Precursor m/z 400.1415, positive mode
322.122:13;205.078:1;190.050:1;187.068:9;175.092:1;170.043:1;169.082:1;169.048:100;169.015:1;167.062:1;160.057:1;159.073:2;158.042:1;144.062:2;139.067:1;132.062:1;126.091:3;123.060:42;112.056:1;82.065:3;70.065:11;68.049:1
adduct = [M+H]+
neutral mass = 399.1341
candidate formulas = C17H20F3N5OS (+0.4 ppm), C13H25F4NO6S (+0.9 ppm), C22H17F4N3 (-4.1 ppm), C18H23ClFN3O4 (-4.7 ppm); 66 CHNOPSFCl formulas within 5 ppm
formula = C17H20F3N5OS
smiles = CSCc1cc(F)ccc1CNC(=O)c1nnn(C2CCNC2)c1C(F)F
instrument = Orbitrap ID-X
collision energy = NCE 30%
